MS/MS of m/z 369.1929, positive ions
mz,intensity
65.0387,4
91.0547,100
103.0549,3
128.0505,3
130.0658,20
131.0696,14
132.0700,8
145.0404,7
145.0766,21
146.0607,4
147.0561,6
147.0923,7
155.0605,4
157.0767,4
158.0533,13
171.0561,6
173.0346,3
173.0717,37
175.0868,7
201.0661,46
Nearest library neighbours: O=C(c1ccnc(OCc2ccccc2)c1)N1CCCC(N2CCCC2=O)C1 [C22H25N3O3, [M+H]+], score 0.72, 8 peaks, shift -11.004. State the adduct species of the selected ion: [M+H]+. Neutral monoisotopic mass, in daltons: 368.1848. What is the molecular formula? C20H24N4O3. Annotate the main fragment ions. 201.0661 C11H9N2O2+, 173.0717 C10H9N2O+, 147.0923 C9H11N2+, 145.0766 C9H9N2+, 145.0404 C8H5N2O+, 132.0700 C8H8N2+, 130.0658 C9H8N+, 91.0547 C7H7+. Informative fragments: 91.0547 = benzyl/tropylium. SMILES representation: NC(=O)Nc1cccc(NC(=O)CC2CN(Cc3ccccc3)CCO2)c1. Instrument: Bruker timsTOF Pro 2. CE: 60 eV. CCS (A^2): 181.2.
